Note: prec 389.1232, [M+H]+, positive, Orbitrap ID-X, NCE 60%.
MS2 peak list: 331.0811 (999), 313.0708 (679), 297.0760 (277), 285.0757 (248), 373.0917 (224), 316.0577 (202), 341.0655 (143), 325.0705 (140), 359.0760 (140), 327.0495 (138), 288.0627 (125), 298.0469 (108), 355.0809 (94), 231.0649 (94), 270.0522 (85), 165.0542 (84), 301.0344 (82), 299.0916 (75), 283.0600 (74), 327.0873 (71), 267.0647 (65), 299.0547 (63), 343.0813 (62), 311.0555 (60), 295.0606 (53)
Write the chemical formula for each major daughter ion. 373.0917 C19H17O8+, 341.0655 C18H13O7+, 331.0811 C17H15O7+, 313.0708 C17H13O6+, 297.0760 C17H13O5+
Fragment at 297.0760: C17H13O5+
Chemical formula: C20H20O8
Double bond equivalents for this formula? 11
Which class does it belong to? Phenylpropanoids and polyketides / Flavonoids
What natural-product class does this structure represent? Shikimates and Phenylpropanoids / Flavonoids
Detected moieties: phenol; methoxy; benzene ring
Name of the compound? Artemetin
SMILES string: COc1ccc(-c2oc3cc(OC)c(OC)c(O)c3c(=O)c2OC)cc1OC
